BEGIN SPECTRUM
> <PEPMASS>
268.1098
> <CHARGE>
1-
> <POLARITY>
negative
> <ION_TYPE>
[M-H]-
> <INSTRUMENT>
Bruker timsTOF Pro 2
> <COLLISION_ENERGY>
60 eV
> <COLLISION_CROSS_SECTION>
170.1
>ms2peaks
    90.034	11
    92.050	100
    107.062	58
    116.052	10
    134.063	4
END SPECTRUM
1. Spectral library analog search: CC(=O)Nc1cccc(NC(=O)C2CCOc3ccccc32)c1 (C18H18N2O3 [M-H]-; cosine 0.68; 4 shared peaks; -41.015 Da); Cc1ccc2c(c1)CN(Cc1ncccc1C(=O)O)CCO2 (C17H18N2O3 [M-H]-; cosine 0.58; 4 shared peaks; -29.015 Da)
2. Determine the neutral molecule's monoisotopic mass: 269.1164
3. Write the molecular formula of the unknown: C15H15N3O2
4. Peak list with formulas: 134.063 C8H8NO-; 116.052 C8H6N-; 107.062 C6H7N2-; 92.050 C6H6N-; 90.034 C6H4N-
5. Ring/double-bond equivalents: 10
6. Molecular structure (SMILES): CC(=O)Nc1cccc(C(=O)Nc2ccc(C)cn2)c1
7. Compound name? 3-acetamido-N-(5-methylpyridin-2-yl)benzamide
